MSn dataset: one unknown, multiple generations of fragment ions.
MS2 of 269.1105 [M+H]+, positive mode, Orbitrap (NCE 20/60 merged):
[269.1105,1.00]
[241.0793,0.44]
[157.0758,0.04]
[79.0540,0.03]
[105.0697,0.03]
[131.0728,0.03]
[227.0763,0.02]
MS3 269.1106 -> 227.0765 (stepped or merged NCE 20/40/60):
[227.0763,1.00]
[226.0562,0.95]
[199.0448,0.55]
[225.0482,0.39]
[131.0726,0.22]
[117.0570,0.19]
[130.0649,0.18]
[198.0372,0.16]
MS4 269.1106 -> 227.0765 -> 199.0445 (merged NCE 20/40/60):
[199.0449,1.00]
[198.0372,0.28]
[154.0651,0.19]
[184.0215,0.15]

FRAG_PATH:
C16H17N2S+ -(C2H4N)-> C14H13NS+ -(C2H4)-> C12H9NS+
1. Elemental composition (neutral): C16H16N2S
2. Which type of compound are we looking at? Imidazoles
3. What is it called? Pifithrin-Beta
4. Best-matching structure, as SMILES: Cc1ccc(-c2cn3c4c(sc3n2)CCCC4)cc1
